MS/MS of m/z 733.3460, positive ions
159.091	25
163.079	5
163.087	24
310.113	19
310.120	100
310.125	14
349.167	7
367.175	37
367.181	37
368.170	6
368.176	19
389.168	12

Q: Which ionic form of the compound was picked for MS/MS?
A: [2M+H]+
Q: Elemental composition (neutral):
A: C20H22N4O3
Q: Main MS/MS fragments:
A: 367.175 C20H23N4O3+; 349.167 C20H21N4O2+; 310.120 C17H16N3O3+; 163.087 C9H11N2O+; 159.091 C10H11N2+
Q: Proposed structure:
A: O=C(NC1CC1)c1cccc(NC(=O)c2cc(N3CCOCC3)ccn2)c1
Q: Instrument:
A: Bruker timsTOF Pro 2
Q: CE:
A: 60 eV
Q: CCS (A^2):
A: 277.6
